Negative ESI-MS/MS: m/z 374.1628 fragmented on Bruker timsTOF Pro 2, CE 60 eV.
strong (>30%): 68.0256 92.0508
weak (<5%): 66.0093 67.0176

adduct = [M-H]-
formula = C21H21N5O2
fragments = 92.0508 C6H6N-, 68.0256 C2H2N3-
smiles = O=C(Nc1ccccc1)C1CCCN1C(=O)c1ccc(Cn2cncn2)cc1
